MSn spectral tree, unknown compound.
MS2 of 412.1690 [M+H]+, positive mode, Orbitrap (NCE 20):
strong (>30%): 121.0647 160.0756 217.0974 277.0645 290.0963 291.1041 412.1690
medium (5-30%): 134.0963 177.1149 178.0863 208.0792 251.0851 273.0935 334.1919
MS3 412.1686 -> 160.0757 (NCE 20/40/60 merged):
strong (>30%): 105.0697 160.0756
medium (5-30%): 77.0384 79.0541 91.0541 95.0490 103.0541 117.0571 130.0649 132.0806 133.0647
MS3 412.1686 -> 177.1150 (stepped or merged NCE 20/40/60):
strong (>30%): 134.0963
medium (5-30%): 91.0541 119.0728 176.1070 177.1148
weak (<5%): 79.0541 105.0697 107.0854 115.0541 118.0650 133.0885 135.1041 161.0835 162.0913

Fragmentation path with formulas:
C22H26N3O3S+ -(C12H16N2O2S)-> C10H10NO+
C22H26N3O3S+ -(C11H11N2O2S)-> C11H15NO+
Question: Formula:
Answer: C22H25N3O3S
Question: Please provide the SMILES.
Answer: Cc1cc(C)c(NC(=O)CSc2nnc(COc3c(C)cccc3C)o2)c(C)c1
Question: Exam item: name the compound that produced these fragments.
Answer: 2-({5-[(2,6-dimethylphenoxy)methyl]-1,3,4-oxadiazol-2-yl}sulfanyl)-N-(2,4,6-trimethylphenyl)acetamide
